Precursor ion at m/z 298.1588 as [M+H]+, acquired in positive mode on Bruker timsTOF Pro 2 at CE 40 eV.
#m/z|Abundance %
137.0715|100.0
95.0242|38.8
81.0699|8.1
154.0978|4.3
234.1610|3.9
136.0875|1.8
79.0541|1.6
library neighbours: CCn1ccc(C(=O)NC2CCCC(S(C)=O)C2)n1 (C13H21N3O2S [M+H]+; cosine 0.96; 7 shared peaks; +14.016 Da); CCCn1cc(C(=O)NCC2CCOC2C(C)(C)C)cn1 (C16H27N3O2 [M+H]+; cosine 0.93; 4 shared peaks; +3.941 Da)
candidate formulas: C12H17F2N7 (+0.6 ppm), C14H23N3O2S (+1.4 ppm), C10H23N3O7 (-7.0 ppm), C15H24NO3P (+7.2 ppm); 22 CHNOPSFCl formulas within 10 ppm
formula: C14H23N3O2S
fragments: 234.1610 C13H20N3O+; 154.0978 C7H12N3O+; 137.0715 C7H9N2O+; 95.0242 C4H3N2O+; 81.0699 C6H9+
smiles: CC(C)n1ccc(C(=O)NC2CCCC(S(C)=O)C2)n1
